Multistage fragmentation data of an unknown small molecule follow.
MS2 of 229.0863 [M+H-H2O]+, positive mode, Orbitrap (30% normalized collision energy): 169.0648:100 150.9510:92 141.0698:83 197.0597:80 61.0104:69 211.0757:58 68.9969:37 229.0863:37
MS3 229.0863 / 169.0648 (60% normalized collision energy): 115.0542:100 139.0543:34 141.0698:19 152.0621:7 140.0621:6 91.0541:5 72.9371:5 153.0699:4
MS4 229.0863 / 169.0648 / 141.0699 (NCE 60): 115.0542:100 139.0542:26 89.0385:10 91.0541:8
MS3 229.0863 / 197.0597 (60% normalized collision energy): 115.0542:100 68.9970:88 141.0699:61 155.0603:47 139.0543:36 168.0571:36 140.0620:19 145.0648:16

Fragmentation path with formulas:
C14H13O3+, minus C2H4O2 gives C12H9O+, minus CO gives C11H9+
C14H13O3+, minus CH4O gives C13H9O2+
1. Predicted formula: C14H14O4
2. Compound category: Phenylpropanoids and polyketides > Kavalactones
3. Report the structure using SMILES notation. COC1=CC(=O)OC(C=Cc2ccccc2)C1O
